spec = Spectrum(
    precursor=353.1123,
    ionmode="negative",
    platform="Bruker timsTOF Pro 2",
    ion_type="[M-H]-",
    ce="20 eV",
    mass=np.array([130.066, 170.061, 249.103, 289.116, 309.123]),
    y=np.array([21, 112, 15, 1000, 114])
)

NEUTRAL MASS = 354.1191
PRECURSOR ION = C17H16F3N2O3-
NEUTRAL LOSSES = CO2 (carbon dioxide) to 309.123
FORMULA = C17H17F3N2O3
RDBE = 9
SMILES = Cc1cc2ccccc2n1CC(=O)N1CCC(C(=O)O)(C(F)(F)F)C1
